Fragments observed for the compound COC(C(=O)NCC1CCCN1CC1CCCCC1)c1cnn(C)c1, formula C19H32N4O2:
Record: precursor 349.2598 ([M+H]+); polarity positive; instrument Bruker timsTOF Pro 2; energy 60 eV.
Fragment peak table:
TALL, above 30% of base peak: [166.1597]
MEDIUM, 5-30%: [70.0657 82.0653 84.0813 95.0608 97.1017 99.0926 109.0397 121.0765 125.0721]
SHORT, below 5%: [126.1282 180.1753]
